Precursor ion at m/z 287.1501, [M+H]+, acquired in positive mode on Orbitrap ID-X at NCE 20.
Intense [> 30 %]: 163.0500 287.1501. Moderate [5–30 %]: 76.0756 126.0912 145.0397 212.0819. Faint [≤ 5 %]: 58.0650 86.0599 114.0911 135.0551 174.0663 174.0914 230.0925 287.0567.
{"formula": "C15H18N4O2", "smiles": "CN1CCOC2CN(C(=O)c3ccc4cc[nH]c4n3)CC21"}
